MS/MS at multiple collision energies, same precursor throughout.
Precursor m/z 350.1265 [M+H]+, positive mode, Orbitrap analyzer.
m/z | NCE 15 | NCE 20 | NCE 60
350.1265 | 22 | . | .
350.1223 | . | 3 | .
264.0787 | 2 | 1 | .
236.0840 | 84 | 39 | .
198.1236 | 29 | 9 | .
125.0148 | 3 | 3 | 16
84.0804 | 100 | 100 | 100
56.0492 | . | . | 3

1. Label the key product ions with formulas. 236.0840 C13H15ClNO+, 198.1236 C9H16N3O2+, 125.0148 C7H6Cl+, 84.0804 C5H10N+
2. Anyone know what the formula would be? C17H20ClN3O3
3. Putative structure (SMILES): COCc1noc(C2CCCCN2C(=O)Cc2ccccc2Cl)n1
